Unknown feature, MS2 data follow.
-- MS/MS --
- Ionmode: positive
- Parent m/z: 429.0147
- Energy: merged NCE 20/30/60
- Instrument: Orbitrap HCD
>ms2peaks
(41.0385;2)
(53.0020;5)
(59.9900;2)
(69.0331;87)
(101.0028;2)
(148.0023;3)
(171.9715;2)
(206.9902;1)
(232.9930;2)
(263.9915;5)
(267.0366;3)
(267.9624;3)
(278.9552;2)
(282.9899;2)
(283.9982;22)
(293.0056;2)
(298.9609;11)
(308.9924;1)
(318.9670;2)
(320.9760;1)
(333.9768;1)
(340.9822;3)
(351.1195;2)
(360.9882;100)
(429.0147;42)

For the [M+H]+ case the neutral comes to 429.0147 - 1.0073 = 428.0074 Da.
We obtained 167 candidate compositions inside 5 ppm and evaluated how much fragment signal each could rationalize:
C14H9FN4O9S 0.0 ppm, 99%
C10H5F5N8O4S -0.1 ppm, 99%
C18H9F5N2OS2 -0.5 ppm, 99%
C17H12Cl2F2N4OS -0.6 ppm, 97%
Coverage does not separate C17H12Cl2F2N4OS from C14H9FN4O9S; the formula is C17H12Cl2F2N4OS (-0.6 ppm, RDBE 12).
The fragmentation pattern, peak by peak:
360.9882 C13H9Cl2F2N4S+, loss of C4H4O
340.9822 C13H8Cl2FN4S+, loss of C4H5FO
69.0331 C4H5O+, loss of C13H8Cl2F2N4S
53.0020 C3HO+, loss of C14H12Cl2F2N4S
The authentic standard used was BMS-3, C17H12Cl2F2N4OS, SMILES O=C(Nc1ncc(-c2cc(C(F)F)nn2-c2c(Cl)cccc2Cl)s1)C1CC1.
